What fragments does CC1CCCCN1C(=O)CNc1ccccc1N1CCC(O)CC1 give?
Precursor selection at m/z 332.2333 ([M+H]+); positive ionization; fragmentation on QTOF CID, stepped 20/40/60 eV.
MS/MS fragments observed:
- mz:92.050 intensity:2 assignment:C6H6N+
- mz:119.061 intensity:12 assignment:C7H7N2+
- mz:120.069 intensity:6 assignment:C7H8N2+
- mz:121.077 intensity:3 assignment:C7H9N2+
- mz:131.061 intensity:2 assignment:C8H7N2+
- mz:133.077 intensity:20 assignment:C8H9N2+
- mz:145.077 intensity:3 assignment:C9H9N2+
- mz:146.085 intensity:5 assignment:C9H10N2+
- mz:147.092 intensity:4 assignment:C9H11N2+
- mz:149.108 intensity:3 assignment:C9H13N2+
- mz:161.108 intensity:24 assignment:C10H13N2+
- mz:185.108 intensity:2 assignment:C12H13N2+
- mz:187.124 intensity:25 assignment:C12H15N2+
- mz:205.134 intensity:23 assignment:C12H17N2O+
- mz:332.235 intensity:100 assignment:C19H30N3O2+
CCS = 180.5
